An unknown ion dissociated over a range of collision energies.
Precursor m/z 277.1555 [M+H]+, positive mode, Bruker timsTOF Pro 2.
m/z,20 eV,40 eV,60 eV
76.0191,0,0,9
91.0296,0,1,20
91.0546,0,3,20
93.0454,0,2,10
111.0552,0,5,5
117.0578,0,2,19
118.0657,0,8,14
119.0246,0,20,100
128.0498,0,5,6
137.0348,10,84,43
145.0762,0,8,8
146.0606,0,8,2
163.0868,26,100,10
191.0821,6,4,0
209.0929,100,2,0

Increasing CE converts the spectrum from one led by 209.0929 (C10H13N2O3+) to one led by 119.0246 (C6H3N2O+).
Fragments: 209.0929 C10H13N2O3+; 163.0868 C9H11N2O+; 137.0348 C6H5N2O2+; 119.0246 C6H3N2O+; 118.0657 C8H8N+; 117.0578 C8H7N+; 93.0454 C5H5N2+; 91.0296 C5H3N2+
Formula: C15H20N2O3
Smiles: n1cc(NC(=O)C(O)C2CC2)ccc1OC1CCCC1
